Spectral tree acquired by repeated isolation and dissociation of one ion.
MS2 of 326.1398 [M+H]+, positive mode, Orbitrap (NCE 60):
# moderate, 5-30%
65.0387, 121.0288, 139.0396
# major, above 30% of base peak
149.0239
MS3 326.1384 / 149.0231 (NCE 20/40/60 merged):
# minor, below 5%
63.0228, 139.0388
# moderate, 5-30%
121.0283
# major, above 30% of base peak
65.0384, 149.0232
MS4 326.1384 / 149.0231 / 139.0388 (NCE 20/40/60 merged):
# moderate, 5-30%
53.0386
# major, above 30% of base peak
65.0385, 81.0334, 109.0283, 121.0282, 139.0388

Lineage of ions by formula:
C19H20NO4+, minus C11H15NO gives C8H5O3+
1. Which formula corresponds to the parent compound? C19H19NO4
2. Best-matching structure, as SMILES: O=C(NCC(O)(c1ccccc1)C1CC1)c1ccc2c(c1)OCO2
